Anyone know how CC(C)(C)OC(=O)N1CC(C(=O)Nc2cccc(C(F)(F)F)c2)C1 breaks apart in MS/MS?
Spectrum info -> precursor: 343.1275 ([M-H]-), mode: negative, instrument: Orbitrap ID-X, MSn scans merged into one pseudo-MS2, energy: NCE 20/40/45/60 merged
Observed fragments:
{"masses": [41.0032, 41.9984, 68.9957, 100.0193, 120.0256, 140.0318, 160.0379, 174.0360, 186.0172, 214.0483, 243.0748, 343.1275], "heights": [0.05, 0.11, 0.04, 0.07, 0.19, 0.03, 1.00, 0.03, 0.06, 0.58, 0.66, 0.09]}
